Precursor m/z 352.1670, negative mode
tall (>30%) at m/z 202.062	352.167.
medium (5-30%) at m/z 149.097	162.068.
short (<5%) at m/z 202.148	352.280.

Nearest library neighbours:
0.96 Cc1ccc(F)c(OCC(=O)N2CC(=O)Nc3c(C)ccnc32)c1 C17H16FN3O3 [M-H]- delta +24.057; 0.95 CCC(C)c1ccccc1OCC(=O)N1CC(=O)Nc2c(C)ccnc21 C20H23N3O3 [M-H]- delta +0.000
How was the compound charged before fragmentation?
[M-H]-
Formulas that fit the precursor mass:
C12H25ClFN7O2 (+0.1 ppm), C20H23N3O3 (+0.9 ppm), C16H27N5S2 (+9.9 ppm); 47 CHNOPSFCl formulas within 10 ppm
Molecular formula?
C20H23N3O3
Product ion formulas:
202.062 C10H8N3O2-, 162.068 C8H8N3O-, 149.097 C10H13O-
Unsaturation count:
11
Annotation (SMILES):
Cc1ccnc2c1NC(=O)CN2C(=O)COc1ccccc1C(C)(C)C
Give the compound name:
4-[2-(2-tert-butylphenoxy)acetyl]-8-methyl-1H,2H,3H,4H-pyrido[2,3-b]pyrazin-2-one
MS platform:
Bruker timsTOF Pro 2
Which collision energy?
20 eV
CCS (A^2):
193.1
